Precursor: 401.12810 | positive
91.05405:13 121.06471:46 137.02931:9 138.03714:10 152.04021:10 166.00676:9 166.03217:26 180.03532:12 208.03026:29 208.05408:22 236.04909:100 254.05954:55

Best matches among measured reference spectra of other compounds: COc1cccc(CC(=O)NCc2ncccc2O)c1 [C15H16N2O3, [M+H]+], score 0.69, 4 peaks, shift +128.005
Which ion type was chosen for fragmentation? [M+H]+
Formula: C19H20N4O4S
Elemental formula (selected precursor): C19H21N4O4S+
Fragment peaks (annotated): 236.04909 C10H10N3O2S+, 208.03026 C9H8N2O2S+, 121.06471 C8H9O+
Resolved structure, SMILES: COc1cccc(CNC(=O)Cn2ncc3c(c2=O)N(C2CC2)C(=O)CS3)c1
MS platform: Orbitrap ID-X
Collision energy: 60% (normalized)
